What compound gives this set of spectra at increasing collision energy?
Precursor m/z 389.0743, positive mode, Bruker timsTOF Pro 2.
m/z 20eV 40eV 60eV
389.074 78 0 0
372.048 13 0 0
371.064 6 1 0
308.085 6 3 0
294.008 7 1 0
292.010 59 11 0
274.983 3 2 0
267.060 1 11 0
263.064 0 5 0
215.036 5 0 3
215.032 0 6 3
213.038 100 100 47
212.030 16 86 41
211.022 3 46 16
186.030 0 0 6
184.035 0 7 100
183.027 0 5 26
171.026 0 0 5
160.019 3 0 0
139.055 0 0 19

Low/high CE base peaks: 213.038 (C13H9OS+) / 184.035 (C12H8S+).
Which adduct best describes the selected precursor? [M+H]+. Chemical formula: C17H16N4O3S2. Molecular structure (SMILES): Cn1ccc(NC(=O)c2ccccc2Sc2ccc(S(N)(=O)=O)cc2)n1.
